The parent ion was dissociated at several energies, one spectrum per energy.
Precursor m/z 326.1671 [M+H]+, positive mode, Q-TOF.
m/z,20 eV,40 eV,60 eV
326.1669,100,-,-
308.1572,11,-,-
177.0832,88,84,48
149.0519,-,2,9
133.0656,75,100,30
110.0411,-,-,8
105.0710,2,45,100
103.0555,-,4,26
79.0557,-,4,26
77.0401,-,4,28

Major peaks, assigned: 308.1572 C19H19FN3+, 177.0832 C10H10FN2+, 133.0656 C9H9O+
Elemental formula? C19H20FN3O
Best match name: N-[2-(4-fluoro-1-methyl-1H-1,3-benzodiazol-2-yl)ethyl]-2,4-dimethylbenzamide
Suggested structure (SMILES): Cc1ccc(C(=O)NCCc2nc3c(F)cccc3n2C)c(C)c1
